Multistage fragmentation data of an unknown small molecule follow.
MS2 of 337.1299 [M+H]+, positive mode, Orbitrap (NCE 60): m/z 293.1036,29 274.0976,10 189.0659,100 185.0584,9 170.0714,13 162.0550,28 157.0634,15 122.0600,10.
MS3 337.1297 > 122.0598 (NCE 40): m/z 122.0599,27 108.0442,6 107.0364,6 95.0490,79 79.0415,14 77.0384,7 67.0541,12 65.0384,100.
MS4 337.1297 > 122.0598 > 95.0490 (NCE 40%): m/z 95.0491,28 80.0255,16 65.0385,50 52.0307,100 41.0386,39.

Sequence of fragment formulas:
C18H17N4O3+ -(C11H9N3O2)-> C7H8NO+ -(CHN)-> C6H7O+
1. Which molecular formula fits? C18H16N4O3
2. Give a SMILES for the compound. COc1ccc(Nc2nccc(Nc3cccc(C(=O)O)c3)n2)cc1
